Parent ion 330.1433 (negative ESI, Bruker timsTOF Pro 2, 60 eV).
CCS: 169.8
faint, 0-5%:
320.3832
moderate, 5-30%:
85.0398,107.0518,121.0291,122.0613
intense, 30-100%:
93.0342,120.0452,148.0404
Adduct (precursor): [M-H]-
MONOISOTOPIC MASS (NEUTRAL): 331.1508
Calculated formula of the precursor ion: C15H19F3N3O2-
Going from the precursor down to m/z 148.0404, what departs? C7H13F3N2
Which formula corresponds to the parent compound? C15H20F3N3O2
Functional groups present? phenol, tertiary amine, urea, benzene ring, trifluoromethyl
Proposed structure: O=C(NCc1cccc(O)c1)N1CCCN(CC(F)(F)F)CC1
